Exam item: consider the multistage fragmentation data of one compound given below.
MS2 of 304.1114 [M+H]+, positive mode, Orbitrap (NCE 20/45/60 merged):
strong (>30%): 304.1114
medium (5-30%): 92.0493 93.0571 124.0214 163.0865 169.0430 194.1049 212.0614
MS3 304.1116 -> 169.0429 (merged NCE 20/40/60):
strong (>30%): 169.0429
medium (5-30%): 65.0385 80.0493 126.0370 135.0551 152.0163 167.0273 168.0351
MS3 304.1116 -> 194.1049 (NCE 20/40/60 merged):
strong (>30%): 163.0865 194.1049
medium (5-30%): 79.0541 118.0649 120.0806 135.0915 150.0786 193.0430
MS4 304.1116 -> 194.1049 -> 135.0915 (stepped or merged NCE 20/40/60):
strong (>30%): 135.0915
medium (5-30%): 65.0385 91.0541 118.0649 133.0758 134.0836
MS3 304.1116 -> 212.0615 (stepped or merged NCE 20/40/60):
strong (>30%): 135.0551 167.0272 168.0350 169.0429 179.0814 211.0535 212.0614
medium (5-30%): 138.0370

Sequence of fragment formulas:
C15H18N3O2S+ -(C8H9NO)-> C7H9N2OS+
C15H18N3O2S+ -(C6H6N)-> C9H12N2O2S+
1. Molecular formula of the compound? C15H17N3O2S
2. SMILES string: O=c1nc(SCc2ccncc2)c2c(n1CCO)CCC2
